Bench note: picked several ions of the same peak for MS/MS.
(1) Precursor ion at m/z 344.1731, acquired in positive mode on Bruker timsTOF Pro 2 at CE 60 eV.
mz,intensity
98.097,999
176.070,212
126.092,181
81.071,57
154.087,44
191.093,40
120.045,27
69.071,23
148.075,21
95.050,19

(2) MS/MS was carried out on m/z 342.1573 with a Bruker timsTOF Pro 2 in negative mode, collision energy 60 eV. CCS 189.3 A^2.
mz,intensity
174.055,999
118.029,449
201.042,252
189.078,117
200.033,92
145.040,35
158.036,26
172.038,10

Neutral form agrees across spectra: 343.1658 from 344.1731 as [M+H]+; 343.1646 from 342.1573 as [M-H]-.
{"formula": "C17H21N5O3", "fragments": "from the [M-H]- precursor, 201.042 C9H5N4O2-, 189.078 C9H9N4O-, 145.040 C8H5N2O-", "smiles": "COc1ccccc1-c1nnc(NC(=O)CN2CCCCCC2=O)[nH]1"}
